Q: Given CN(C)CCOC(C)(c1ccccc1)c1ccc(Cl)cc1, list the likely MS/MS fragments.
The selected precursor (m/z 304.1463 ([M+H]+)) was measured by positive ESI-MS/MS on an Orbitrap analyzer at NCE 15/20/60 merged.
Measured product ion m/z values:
strong (>30%): 215.0622 [C14H12Cl+]
medium (5-30%): 90.0910 [C4H12NO+] 103.0542 [C8H7+] 137.0152 [C8H6Cl+] 165.0699 [C13H9+] 178.0778 [C14H10+] 179.0855 [C14H11+] 180.0933 [C14H12+]
